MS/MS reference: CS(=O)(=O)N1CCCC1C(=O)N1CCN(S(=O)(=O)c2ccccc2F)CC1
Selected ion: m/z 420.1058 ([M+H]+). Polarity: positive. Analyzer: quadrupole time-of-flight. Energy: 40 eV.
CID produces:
#ProductMz|Height|ion
148.0436|1000|C5H10NO2S+
70.0656|204|C4H8N+
245.0755|55|C10H14FN2O2S+
150.0396|49|
Collision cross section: 191.5
